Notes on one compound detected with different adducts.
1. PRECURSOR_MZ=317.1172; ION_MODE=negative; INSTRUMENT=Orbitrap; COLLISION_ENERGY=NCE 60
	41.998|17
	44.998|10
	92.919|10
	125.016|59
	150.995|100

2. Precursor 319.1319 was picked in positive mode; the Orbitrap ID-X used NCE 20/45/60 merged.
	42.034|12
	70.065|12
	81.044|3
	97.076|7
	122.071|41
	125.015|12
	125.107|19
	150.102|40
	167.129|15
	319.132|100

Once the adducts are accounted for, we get 318.1245 from 317.1172 as [M-H]-, 318.1246 from 319.1319 as [M+H]+.
Proposed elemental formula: C16H19ClN4O. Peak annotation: from the [M-H]- precursor, 150.995 C8H4ClO-, 125.016 C7H6Cl-, 41.998 CNO-. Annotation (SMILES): CCn1nc(C)c(C=NNC(=O)Cc2ccc(Cl)cc2)c1C.
